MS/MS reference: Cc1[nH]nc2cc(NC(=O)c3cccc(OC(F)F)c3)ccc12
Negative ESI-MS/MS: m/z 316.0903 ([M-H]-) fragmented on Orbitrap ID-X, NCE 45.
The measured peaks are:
| m/z | rel. int. | ion |
|---|---|---|
| 316.0902 | 5 | C16H12F2N3O2- |
| 266.0949 | 6 |  |
| 172.0518 | 100 | C9H6N3O- |
| 121.0294 | 10 | C7H5O2- |
| 95.0301 | 3 | C6H4F- |
| 41.9982 | 4 | CNO- |
